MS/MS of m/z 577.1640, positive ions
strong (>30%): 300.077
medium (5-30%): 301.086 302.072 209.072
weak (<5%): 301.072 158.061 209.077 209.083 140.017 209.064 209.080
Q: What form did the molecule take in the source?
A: [2M+Na]+
Q: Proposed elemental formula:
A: C13H15N3O2S
Q: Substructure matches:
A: amide; piperidine; thiazole
Q: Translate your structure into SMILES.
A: Cc1csc(C2CCCCN2C(=O)c2ccon2)n1
Q: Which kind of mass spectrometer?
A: Bruker timsTOF Pro 2
Q: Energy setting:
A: 20/40/60 eV combined
